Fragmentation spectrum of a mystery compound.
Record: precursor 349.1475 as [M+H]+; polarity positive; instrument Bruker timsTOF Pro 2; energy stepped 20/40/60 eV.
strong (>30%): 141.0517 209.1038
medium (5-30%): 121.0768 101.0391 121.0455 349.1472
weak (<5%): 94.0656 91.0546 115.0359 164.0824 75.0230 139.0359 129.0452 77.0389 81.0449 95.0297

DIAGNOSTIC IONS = 91.0546 = benzyl/tropylium
FORMULA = C17H18F2N4O2
GROUPS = amide; benzene ring; pyrazole; aryl fluoride
SMILES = CC(NC(=O)C(=O)NC1CCc2[nH]ncc2C1)c1ccc(F)c(F)c1
